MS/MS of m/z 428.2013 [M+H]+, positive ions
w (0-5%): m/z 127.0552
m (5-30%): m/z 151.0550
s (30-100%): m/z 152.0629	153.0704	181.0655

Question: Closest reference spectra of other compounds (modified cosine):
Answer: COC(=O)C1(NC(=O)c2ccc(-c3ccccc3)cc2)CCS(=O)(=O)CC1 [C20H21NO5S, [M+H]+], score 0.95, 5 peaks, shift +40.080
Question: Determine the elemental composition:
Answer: C23H29N3O3S
Question: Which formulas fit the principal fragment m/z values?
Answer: 181.0655 C13H9O+; 153.0704 C12H9+; 152.0629 C12H8+; 151.0550 C12H7+
Question: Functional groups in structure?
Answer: amide, sulfonamide, benzene ring, piperazine
Question: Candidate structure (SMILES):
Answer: O=C(c1ccc(-c2ccccc2)cc1)N1CCN(S(=O)(=O)N2CCCCCC2)CC1
Question: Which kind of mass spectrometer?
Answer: Bruker timsTOF Pro 2
Question: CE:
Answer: 60 eV
Question: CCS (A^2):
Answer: 210.4
